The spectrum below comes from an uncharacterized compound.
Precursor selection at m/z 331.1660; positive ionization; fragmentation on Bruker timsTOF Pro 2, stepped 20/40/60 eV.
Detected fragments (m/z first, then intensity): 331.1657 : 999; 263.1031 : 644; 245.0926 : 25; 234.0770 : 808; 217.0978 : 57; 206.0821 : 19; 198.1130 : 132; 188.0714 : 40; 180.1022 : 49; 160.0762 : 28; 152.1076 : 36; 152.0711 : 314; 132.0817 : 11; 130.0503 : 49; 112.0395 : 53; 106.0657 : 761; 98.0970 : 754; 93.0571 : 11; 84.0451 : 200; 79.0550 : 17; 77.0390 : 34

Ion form [M+H]+; neutral M computed as 331.1660 - 1.0073 = 330.1587.
Q: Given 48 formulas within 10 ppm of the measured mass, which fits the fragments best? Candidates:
C11H22N8O2S +0.2 ppm, 98%
C18H22N2O4 +2.3 ppm, 100%
C13H23ClN6O2 +4.9 ppm, 96%
C12H23N6O3P +5.4 ppm, 98%
Candidate C18H22N2O4 preferred (+2.3 ppm, RDBE 9); candidates such as C11H22N8O2S achieve the same coverage only with more heteroatom kinds.
Here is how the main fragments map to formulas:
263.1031 C13H15N2O4+, loss of C5H8
234.0770 C12H12NO4+, loss of C6H11N
217.0978 C12H13N2O2+, loss of C6H10O2
180.1022 C10H14NO2+, loss of C8H9NO2
152.0711 C8H10NO2+, loss of C10H13NO2
112.0395 C5H6NO2+, loss of C13H17NO2
106.0657 C7H8N+, loss of C11H15NO4
98.0970 C6H12N+, loss of C12H11NO4
84.0451 C4H6NO+, loss of C14H17NO3
Interpreted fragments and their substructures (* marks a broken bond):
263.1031 *N1CC(C(=O)N(CC(=O)O)c2ccccc2)CC1=O
234.0770 *C(=O)CC(*)C(=O)N(CC(=O)O)c1ccccc1
217.0978 *CN(C(=O)C1CC(=O)N(*)C1)c1ccccc1
180.1022 *C(=O)C1CC(=O)N(C2CCCC2)C1
Everything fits O=C(O)CN(C(=O)C1CC(=O)N(C2CCCC2)C1)c1ccccc1, a C18H22N2O4 molecule.
